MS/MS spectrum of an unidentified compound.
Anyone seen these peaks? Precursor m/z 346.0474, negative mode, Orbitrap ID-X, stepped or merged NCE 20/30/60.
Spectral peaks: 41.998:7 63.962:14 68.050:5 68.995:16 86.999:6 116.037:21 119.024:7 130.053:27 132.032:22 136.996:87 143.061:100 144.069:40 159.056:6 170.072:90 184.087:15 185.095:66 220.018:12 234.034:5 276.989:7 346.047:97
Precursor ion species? [M-H]-. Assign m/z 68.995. CF3-. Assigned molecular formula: C13H12F3N3O3S. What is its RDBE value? 8. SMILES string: CC1(NS(=O)(=O)c2ccc(-c3noc(C(F)(F)F)n3)cc2)CC1. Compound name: N-(1-methylcyclopropyl)-4-[5-(trifluoromethyl)-1,2,4-oxadiazol-3-yl]benzene-1-sulfonamide.
